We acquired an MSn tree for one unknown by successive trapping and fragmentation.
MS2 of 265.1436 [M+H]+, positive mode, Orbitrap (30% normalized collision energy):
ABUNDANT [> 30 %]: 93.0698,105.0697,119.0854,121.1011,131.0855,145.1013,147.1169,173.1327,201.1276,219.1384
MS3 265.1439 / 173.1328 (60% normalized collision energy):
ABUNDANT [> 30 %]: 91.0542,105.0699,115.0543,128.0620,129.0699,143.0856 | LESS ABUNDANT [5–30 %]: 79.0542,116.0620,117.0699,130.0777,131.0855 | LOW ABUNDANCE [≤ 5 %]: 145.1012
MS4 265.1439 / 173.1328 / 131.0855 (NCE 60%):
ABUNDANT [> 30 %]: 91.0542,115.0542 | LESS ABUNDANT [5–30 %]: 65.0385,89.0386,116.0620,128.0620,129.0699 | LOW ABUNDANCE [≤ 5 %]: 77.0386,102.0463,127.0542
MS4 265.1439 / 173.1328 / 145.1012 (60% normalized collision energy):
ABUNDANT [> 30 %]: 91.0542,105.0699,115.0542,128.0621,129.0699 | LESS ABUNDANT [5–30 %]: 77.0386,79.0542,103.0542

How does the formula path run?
C15H21O4+, minus C2H4O4 gives C13H17+, minus C3H6 gives C10H11+
C15H21O4+, minus C2H4O4 gives C13H17+, minus C2H4 gives C11H13+
{"formula": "C15H20O4", "smiles": "O1CC(CC=C(C)CC2CC(C)C(=O)O2)C(=C)C1=O", "name": "(4R)-3-methylidene-4-[(E)-3-methyl-4-(4-methyl-5-oxooxolan-2-yl)but-2-enyl]oxolan-2-one", "reported_from": "Anthemis pseudocotula, Anthemis indurata, Anthemis cotula and others"}
